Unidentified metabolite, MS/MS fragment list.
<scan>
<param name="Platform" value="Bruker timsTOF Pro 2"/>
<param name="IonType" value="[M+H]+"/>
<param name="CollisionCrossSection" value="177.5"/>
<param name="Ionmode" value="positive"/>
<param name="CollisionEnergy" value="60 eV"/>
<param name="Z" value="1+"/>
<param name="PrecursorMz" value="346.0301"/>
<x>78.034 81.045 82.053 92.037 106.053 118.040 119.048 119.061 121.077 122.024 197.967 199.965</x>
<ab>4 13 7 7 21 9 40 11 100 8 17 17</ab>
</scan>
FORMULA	C14H12BrN5O
SMILES	Brc1cncc(-c2noc(C3CCCc4nccn43)n2)c1
